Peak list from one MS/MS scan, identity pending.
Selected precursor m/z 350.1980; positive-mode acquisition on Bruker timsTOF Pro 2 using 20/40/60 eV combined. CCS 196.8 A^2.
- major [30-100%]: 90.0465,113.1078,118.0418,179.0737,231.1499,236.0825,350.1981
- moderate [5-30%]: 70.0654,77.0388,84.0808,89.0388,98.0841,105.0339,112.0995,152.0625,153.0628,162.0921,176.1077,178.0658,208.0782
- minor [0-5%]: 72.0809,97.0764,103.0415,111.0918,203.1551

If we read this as [M+H]+, the neutral should be 350.1980 - 1.0073 = 349.1907 Da.
Searched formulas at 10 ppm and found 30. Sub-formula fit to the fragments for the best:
C12H25ClFN9 +0.5 ppm, 74%
C20H23N5O +1.3 ppm, 97%
C17H24FN5O2 -1.9 ppm, 79%
C18H28N3O2P -3.4 ppm, 77%
C15H23F4N5 +5.1 ppm, 63%
Best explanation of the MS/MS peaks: C20H23N5O (+1.3 ppm, RDBE 12).
Fragment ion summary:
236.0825 C14H10N3O+, loss of C6H14N2
231.1499 C14H19N2O+, loss of C6H5N3
162.0921 C10H12NO+, loss of C10H12N4
118.0418 C6H4N3+, loss of C14H20N2O
113.1078 C6H13N2+, loss of C14H11N3O
112.0995 C6H12N2+, loss of C14H12N3O
105.0339 C7H5O+, loss of C13H19N5; benzoyl
90.0465 C7H6+, loss of C13H18N5O
89.0388 C7H5+, loss of C13H19N5O
Fragment-to-structure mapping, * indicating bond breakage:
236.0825 *C(=O)c1ccc(Cn2nnc3ccccc32)cc1
231.1499 *Cc1ccc(C(=O)N2CCN(C)CC2C)cc1
118.0418 *n1nnc2ccccc21
113.1078 *N1CCN(C)CC1C
Hence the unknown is c12ccccc1nnn2Cc1ccc(C(=O)N2CCN(C)CC2C)cc1, corresponding to C20H23N5O.
